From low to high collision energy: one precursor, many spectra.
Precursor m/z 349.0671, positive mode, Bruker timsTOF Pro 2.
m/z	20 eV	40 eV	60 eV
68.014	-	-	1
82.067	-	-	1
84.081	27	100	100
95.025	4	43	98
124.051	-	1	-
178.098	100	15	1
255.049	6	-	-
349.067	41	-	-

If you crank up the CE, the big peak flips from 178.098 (C9H12N3O+) to 84.081 (C5H10N+).
Adduct	[M+H]+
Fragments	178.098 C9H12N3O+, 95.025 C4H3N2O+, 84.081 C5H10N+
Formula	C15H17BrN4O
Smiles	O=C(c1cn[nH]c1)N1CCCC(Nc2cccc(Br)c2)C1
